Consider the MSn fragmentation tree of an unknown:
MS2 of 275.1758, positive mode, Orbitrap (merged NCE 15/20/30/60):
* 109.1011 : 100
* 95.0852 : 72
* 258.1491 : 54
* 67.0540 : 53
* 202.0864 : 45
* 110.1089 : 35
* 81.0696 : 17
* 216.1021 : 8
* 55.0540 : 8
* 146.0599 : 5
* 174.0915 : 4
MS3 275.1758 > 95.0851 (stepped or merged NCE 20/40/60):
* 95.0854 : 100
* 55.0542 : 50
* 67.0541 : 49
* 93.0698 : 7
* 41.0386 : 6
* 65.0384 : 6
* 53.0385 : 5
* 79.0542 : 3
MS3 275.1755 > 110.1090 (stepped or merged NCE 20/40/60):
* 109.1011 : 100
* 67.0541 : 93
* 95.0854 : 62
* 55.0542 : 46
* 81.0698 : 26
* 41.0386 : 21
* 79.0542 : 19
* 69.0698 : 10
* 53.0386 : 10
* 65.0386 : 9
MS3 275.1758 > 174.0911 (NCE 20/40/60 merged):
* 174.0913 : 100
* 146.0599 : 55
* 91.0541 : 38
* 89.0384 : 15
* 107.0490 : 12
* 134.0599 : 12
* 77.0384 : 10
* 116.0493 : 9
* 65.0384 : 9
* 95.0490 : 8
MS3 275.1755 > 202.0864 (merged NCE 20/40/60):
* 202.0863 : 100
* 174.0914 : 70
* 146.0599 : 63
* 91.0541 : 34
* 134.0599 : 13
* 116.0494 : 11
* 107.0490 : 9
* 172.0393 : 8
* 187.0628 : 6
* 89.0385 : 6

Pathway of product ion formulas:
C16H23N2O2+ -(C9H12N2O2)-> C7H11+
C16H23N2O2+ -(C8H9N2O2)-> C8H14+
C16H23N2O2+ -(C5H11NO)-> C11H12NO+
C16H23N2O2+ -(C4H11N)-> C12H12NO2+
1. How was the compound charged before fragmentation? [M+H]+
2. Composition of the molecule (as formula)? C16H22N2O2
3. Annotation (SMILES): COc1cc(OC2C(C)(C)C(N)C2(C)C)ccc1C#N
